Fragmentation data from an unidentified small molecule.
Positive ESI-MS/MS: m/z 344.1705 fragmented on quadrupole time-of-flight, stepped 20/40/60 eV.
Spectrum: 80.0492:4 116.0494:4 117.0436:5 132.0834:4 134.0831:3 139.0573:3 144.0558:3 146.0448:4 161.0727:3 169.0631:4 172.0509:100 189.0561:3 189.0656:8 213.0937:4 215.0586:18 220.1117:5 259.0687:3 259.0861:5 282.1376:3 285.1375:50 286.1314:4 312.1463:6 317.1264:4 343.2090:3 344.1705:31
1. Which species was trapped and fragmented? [M+H]+
2. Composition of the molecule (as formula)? C17H21N5O3
3. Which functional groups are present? amide; methoxy; pyridine; pyrrolidine; pyrazole
4. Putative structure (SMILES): CNC(=O)C1(COC)CCCN1C(=O)c1cnn(-c2cccnc2)c1
